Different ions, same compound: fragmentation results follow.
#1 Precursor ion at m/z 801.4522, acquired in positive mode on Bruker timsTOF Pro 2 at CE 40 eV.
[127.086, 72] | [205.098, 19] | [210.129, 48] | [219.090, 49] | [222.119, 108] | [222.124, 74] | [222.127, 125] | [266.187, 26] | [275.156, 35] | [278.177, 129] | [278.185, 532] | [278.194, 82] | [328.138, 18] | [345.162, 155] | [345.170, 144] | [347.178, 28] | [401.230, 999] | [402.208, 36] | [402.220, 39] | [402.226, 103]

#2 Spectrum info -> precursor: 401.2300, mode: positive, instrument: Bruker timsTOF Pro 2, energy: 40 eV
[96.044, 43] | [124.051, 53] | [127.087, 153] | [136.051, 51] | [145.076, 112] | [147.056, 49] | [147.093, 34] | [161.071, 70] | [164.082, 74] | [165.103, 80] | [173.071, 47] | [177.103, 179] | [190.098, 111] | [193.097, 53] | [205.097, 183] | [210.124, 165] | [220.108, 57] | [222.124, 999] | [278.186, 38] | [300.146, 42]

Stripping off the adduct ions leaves 400.2225 from 801.4522 as [2M+H]+; 400.2227 from 401.2300 as [M+H]+.
Formula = C20H28N6O3
Fragments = from the [M+H]+ precursor, 222.124 C11H16N3O2+; 210.124 C10H16N3O2+; 205.097 C11H13N2O2+; 177.103 C10H13N2O+; 127.087 C6H11N2O+
Smiles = COCCn1cc(C2C(CNC(=O)c3ccnnc3)CC(=O)N2C(C)(C)C)cn1
